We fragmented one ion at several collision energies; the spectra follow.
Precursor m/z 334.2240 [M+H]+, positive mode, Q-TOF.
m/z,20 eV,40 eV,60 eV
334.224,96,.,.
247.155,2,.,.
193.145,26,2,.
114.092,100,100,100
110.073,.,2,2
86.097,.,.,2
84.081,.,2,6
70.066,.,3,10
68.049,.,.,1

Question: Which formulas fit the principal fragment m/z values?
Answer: 193.145 C10H17N4+; 114.092 C6H12NO+; 70.066 C4H8N+
Question: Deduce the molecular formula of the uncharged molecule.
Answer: C17H27N5O2
Question: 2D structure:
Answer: Cc1ccc(NC2CCN(C(=O)C(C)N3CCOCC3)CC2)nn1
